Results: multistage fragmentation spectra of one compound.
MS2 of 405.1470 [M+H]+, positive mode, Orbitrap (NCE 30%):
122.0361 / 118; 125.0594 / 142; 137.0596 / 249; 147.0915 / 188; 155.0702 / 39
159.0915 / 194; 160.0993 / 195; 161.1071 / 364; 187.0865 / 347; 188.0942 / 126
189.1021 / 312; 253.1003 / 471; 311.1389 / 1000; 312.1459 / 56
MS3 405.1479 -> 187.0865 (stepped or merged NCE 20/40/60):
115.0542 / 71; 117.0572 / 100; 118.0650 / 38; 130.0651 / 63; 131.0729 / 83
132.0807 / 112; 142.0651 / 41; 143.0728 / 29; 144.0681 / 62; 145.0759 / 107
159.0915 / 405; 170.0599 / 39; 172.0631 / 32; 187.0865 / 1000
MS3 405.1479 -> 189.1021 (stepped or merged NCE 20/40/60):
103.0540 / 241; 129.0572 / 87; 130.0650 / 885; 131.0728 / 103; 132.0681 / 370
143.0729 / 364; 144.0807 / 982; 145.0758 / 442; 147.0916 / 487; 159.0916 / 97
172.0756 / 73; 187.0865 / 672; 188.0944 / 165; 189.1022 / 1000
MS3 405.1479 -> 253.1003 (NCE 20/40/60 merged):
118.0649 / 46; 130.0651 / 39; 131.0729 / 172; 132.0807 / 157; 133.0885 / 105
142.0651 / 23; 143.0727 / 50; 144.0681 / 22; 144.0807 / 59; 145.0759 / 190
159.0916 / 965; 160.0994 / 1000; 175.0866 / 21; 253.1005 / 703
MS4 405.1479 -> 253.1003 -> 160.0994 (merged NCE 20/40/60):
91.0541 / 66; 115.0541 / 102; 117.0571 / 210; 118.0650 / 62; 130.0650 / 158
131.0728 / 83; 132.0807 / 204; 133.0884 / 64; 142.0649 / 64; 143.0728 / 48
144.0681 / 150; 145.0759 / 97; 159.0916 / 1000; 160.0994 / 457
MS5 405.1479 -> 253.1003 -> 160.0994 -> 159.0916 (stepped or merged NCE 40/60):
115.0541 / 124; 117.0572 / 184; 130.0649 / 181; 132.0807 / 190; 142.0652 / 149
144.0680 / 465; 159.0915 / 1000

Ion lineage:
C20H25N2O5S+ -(C9H14O4S)-> C11H11N2O+
C20H25N2O5S+ -(C9H12O4S)-> C11H13N2O+
C20H25N2O5S+ -(C8H8O3)-> C12H17N2O2S+ -(C2H5O2S)-> C10H12N2+ -(H)-> C10H11N2+
Formula: C20H24N2O5S
Smiles: CCS(=O)(=O)N1CCCc2cc(NC(=O)COc3ccccc3OC)ccc21
Name: N-[1-(ethanesulfonyl)-1,2,3,4-tetrahydroquinolin-6-yl]-2-(2-methoxyphenoxy)acetamide
